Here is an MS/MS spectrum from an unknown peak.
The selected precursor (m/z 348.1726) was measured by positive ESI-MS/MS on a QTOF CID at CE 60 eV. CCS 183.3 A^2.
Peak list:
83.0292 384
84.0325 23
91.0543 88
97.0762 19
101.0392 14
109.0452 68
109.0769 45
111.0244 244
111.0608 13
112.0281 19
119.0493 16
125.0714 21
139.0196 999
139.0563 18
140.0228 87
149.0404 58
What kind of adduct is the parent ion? [M+H]+. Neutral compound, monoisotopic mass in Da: 347.1645. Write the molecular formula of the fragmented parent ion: C18H23FN3O3+. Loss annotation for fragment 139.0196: C11H19N3O. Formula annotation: C18H22FN3O3. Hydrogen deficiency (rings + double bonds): 9. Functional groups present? amide; benzene ring; pyrazole; aryl fluoride. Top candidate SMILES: CCOc1c(F)cccc1C(=O)NC1CCOC1c1cnn(C)c1C.
